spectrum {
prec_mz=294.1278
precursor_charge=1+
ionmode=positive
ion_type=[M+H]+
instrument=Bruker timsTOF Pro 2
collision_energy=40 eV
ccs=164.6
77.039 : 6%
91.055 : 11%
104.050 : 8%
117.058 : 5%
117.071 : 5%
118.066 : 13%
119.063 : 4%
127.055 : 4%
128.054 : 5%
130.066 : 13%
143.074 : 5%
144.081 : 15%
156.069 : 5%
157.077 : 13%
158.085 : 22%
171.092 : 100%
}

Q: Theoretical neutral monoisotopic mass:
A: 293.1198
Q: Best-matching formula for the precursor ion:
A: C14H20N3O2S+
Q: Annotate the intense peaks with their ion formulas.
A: 171.092 C11H11N2+, 158.085 C10H10N2+, 157.077 C10H9N2+, 156.069 C10H8N2+, 77.039 C6H5+
Q: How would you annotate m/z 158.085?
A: C10H10N2+
Q: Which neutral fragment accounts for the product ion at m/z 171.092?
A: C3H9NO2S
Q: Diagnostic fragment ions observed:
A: 77.039 = phenyl
Q: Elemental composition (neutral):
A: C14H19N3O2S
Q: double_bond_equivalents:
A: 7
Q: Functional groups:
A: sulfonamide, benzene ring, pyrazole
Q: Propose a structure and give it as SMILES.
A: CCCS(=O)(=O)NCCc1ccn(-c2ccccc2)n1
